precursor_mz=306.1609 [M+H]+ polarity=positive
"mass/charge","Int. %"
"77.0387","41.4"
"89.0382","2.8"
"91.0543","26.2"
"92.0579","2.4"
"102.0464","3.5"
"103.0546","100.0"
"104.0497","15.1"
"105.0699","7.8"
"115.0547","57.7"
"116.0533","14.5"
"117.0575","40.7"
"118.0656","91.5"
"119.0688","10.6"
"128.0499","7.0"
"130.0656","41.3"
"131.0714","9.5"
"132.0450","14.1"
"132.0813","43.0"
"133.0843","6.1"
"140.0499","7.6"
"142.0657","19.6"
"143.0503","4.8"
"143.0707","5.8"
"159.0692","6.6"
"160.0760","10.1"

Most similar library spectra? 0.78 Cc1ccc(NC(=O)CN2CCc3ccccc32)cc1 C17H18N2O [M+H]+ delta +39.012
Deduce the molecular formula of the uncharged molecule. C19H19N3O
Determine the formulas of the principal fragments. 132.0813 C9H10N+; 130.0656 C9H8N+; 118.0656 C8H8N+; 117.0575 C8H7N+; 115.0547 C9H7+; 103.0546 C8H7+; 91.0543 C7H7+; 77.0387 C6H5+
Compute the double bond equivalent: 12
Predicted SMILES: CC(NCC1CC(=O)Nc2ccccc21)c1cccc(C#N)c1
Best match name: 3-(1-{[(2-oxo-1,2,3,4-tetrahydroquinolin-4-yl)methyl]amino}ethyl)benzonitrile
Which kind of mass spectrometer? Bruker timsTOF Pro 2
Which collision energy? 60 eV
CCS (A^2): 173.0
